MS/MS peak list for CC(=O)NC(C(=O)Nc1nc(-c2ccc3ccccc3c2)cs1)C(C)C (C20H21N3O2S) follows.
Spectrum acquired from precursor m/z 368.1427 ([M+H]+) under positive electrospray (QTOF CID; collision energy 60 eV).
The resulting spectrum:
moderate, 5-30% at m/z 200.053, 167.073.
intense, 30-100% at m/z 227.064 [C13H11N2S+], 185.042, 184.035, 152.062, 141.070, 72.081 [C4H10N+].
CCS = 193.9
